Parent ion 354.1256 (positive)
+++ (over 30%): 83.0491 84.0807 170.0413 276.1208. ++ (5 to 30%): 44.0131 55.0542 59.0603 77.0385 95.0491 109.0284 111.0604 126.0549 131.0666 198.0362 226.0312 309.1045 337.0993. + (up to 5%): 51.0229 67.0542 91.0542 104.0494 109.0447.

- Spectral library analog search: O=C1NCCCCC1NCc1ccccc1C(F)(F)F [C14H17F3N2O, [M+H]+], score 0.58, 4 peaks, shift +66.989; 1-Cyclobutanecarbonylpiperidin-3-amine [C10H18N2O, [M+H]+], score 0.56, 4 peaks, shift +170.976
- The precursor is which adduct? [M+H]+
- Deduce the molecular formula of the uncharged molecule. C16H17F2N3O4
- Which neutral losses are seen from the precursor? CH3NO (formamide (or NH3 + CO)) to 309.1045
- Diagnostic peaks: 77.0385 = phenyl
- What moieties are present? amide; lactam; benzene ring
- Which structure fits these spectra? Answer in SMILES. NC(=O)C1(NC(=O)CN2C(=O)C(F)(F)Oc3ccccc32)CCCC1
- Which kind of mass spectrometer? Orbitrap ID-X, MSn scans merged into one pseudo-MS2
- Energy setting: stepped or merged NCE 15/20/40/60
